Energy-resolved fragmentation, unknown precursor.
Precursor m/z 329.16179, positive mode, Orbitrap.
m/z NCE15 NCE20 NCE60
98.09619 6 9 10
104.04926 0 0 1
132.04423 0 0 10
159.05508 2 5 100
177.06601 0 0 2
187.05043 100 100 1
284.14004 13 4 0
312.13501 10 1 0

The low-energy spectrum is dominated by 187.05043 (C10H7N2O2+), the high-energy spectrum by 159.05508 (C9H7N2O+).
Which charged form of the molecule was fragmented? [M+H]+. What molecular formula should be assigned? C17H20N4O3. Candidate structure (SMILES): NC(=O)C1(NC(=O)Cn2ncc3ccccc3c2=O)CCCCC1. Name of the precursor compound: 1-[2-(1-oxo-1,2-dihydrophthalazin-2-yl)acetamido]cyclohexane-1-carboxamide.
